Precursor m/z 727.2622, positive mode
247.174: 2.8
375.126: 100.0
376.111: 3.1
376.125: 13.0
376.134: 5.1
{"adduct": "[2M+Na]+", "formula": "C19H20N4OS", "instrument": "Bruker timsTOF Pro 2", "collision_energy": "60 eV", "ccs": "273.8"}
